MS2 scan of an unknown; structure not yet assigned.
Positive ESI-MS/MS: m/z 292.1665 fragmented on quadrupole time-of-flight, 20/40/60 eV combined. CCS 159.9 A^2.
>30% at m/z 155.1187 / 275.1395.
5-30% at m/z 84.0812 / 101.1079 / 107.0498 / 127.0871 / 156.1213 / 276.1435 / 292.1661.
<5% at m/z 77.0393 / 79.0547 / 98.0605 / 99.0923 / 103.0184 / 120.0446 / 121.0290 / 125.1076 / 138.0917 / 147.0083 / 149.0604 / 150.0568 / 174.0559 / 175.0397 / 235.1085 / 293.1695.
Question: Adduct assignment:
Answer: [M+H]+
Question: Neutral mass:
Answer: 291.1583
Question: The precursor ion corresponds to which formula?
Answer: C15H22N3O3+
Question: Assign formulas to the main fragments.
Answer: 275.1395 C15H19N2O3+; 155.1187 C8H15N2O+; 127.0871 C6H11N2O+; 101.1079 C5H13N2+; 84.0812 C5H10N+
Question: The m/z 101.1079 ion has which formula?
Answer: C5H13N2+
Question: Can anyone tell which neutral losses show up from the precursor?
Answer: H3N (ammonia) to 275.1395
Question: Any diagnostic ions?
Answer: 77.0393 = phenyl
Question: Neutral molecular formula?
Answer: C15H21N3O3
Question: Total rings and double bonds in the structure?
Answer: 7
Question: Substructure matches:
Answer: amide, secondary amine, benzene ring, piperazine
Question: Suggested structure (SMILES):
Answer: CC1CNCCN1C(=O)CCOc1ccc(C(N)=O)cc1
